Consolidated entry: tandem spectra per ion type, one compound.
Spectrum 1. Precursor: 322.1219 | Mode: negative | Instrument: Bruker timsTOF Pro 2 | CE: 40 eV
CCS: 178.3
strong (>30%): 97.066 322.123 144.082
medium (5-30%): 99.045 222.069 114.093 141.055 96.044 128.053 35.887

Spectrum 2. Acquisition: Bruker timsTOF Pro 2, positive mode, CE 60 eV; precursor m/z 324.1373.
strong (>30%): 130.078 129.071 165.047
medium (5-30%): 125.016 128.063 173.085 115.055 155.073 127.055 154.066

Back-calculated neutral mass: 323.1292 from 322.1219 as [M-H]-, 323.1300 from 324.1373 as [M+H]+.
Formula	C17H22ClNO3
Fragments	from the [M+H]+ precursor, 165.047 C10H10Cl+, 130.078 C10H10+, 129.071 C10H9+, 128.063 C10H8+, 125.016 C7H6Cl+
Smiles	CC1CN(C(=O)CC(C)(C)CC(=O)O)Cc2c(Cl)cccc21
